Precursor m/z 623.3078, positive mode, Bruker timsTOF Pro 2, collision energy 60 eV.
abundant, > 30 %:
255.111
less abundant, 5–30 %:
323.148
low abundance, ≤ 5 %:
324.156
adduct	[2M+Na]+
neutral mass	300.1586
formula	C16H20N4O2
precursor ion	C32H40N8NaO4+
smiles	CC(C)C(=O)Nc1ccc(NC(=O)CCn2cccn2)cc1
